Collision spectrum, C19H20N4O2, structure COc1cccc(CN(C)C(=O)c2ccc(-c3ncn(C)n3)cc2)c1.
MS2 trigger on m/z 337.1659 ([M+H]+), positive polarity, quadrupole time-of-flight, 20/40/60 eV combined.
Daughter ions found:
<mz_values>65.039 77.039 78.047 91.055 106.042 121.066 158.072 186.067 199.099 337.167</mz_values>
<intensity_values>2 10 6 31 4 100 7 23 6 51</intensity_values>
<ann>"C5H5+" "C6H5+" "C6H6+" "C7H7+" "" "C8H9O+" "C9H8N3+" "C10H8N3O+" "C11H11N4+" "C19H21N4O2+"</ann>
